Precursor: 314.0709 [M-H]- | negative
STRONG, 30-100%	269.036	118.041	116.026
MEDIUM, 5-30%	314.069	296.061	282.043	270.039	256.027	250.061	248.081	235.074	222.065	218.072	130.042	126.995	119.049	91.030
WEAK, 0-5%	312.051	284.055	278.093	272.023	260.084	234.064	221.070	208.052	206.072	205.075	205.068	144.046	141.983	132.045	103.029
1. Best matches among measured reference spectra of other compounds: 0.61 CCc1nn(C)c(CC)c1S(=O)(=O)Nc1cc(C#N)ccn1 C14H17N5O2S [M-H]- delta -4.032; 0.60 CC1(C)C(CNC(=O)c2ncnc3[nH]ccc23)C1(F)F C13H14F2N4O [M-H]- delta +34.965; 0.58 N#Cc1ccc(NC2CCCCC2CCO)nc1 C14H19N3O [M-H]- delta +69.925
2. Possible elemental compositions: C16H14ClN3O2 (+2.3 ppm), C8H12F3N5O5 (-2.8 ppm), C22H9N3 (-4.7 ppm), C11H14ClF4N3O (+6.4 ppm), C13H14FNO7 (+8.7 ppm); 56 CHNOPSFCl formulas within 10 ppm
3. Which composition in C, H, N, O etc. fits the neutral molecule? C16H14ClN3O2
4. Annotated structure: N#Cc1ccc(NCc2cc(Cl)c3c(c2)OCCCO3)nc1
5. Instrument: Bruker timsTOF Pro 2
6. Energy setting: 40 eV
7. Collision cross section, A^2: 177.8
